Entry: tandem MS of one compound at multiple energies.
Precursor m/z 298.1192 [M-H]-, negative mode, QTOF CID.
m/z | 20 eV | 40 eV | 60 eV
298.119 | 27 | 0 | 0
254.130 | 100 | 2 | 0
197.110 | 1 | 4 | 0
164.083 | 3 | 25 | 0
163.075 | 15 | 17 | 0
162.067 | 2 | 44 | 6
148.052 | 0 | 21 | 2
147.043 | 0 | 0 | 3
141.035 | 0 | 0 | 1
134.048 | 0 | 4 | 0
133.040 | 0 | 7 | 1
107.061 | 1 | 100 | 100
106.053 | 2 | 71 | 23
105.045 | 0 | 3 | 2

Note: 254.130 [C15H16N3O-] is the top peak at low CE, replaced by 107.061 [C6H7N2-] once the energy is high.
FORMULA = C16H17N3O3
SMILES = OC(=O)c1ccc(CN(C)C(=O)c2cnc(C)nc2C)cc1
